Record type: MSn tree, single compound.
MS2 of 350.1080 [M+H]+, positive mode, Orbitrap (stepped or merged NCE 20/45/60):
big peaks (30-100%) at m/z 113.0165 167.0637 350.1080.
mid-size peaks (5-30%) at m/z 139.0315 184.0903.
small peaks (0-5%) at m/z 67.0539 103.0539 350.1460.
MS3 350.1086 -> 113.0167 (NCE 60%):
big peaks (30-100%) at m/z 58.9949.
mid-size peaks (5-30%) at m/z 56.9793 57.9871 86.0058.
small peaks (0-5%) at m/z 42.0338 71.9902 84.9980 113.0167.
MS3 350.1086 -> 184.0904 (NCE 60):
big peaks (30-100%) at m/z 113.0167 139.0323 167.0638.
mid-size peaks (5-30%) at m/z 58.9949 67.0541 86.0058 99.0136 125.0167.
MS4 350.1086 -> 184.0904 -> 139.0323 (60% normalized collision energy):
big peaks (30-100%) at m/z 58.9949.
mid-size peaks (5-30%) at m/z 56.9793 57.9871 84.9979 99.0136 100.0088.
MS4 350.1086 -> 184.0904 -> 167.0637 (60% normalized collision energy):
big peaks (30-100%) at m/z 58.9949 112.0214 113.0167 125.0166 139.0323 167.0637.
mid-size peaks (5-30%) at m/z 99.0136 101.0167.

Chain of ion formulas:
C17H21ClN3OS+ -(C13H16ClNO)-> C4H5N2S+
C17H21ClN3OS+ -(C9H7ClO)-> C8H14N3S+ -(C2H7N)-> C6H7N2S+
C17H21ClN3OS+ -(C9H7ClO)-> C8H14N3S+ -(H3N)-> C8H11N2S+
State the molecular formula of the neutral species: C17H20ClN3OS. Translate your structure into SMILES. O=C(CCc1cccc(Cl)c1)NCC1CCCN1c1nccs1.
